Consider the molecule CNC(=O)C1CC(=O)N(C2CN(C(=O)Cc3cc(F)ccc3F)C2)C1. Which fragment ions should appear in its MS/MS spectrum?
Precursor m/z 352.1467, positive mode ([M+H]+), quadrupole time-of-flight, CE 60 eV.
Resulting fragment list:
{"peak_list": [[140.0708, 15, "C7H10NO2+"], [127.0360, 100, "C7H5F2+"], [126.0554, 43, "C6H8NO2+"], [122.0607, 17], [121.0764, 5, "C7H9N2+"], [114.0556, 13, "C5H8NO2+"], [110.0612, 4], [101.0197, 4], [98.0606, 9, "C5H8NO+"], [96.0811, 12, "C6H10N+"], [94.0654, 14, "C6H8N+"], [86.0605, 6, "C4H8NO+"]]}
Ion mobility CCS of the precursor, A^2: 177.3
